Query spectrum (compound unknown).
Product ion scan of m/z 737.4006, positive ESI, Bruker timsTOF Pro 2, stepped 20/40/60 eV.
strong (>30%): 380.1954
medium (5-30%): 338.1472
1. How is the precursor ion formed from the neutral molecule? [2M+Na]+
2. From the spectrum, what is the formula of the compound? C20H27N3O3
3. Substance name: propan-2-yl 3-({3,5-dimethyl-1-[(4-methylphenyl)methyl]-1H-pyrazol-4-yl}formamido)propanoate
4. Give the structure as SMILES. Cc1ccc(Cn2nc(C)c(C(=O)NCCC(=O)OC(C)C)c2C)cc1
